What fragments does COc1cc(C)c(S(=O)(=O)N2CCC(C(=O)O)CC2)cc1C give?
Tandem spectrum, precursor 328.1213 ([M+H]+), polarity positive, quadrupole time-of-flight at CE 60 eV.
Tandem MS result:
77.0392  42 / 79.0548  29 / 82.0657  3 / 84.0820  3 / 91.0546  100 / 94.0666  4 / 103.0549  45 / 105.0341  2
105.0709  33 / 108.0578  2 / 119.0499  6 / 120.0582  27 / 123.0819  3 / 135.0815  31 / 151.0764  5
CCS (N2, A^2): 173.0
